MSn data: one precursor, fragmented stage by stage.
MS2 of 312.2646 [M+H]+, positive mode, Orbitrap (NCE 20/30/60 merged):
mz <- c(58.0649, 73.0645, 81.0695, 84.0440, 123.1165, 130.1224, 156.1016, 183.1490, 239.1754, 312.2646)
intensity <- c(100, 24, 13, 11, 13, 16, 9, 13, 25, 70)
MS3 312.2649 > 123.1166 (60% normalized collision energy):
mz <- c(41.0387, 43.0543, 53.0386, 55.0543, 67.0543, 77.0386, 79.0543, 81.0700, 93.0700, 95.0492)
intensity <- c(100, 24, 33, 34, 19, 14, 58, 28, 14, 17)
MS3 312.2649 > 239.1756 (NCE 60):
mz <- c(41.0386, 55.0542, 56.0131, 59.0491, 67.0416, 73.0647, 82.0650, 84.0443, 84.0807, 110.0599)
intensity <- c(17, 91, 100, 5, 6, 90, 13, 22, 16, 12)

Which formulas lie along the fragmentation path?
C17H34N3O2+ -(C8H19N3O2)-> C9H15+
C17H34N3O2+ -(C4H11N)-> C13H23N2O2+
Which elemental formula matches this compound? C17H33N3O2. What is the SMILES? CC1(C)CC(NC(=O)N2CC(C)OC(C)(C)C2)CC(C)(C)N1. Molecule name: 2,2,6-trimethyl-N-(2,2,6,6-tetramethylpiperidin-4-yl)morpholine-4-carboxamide.
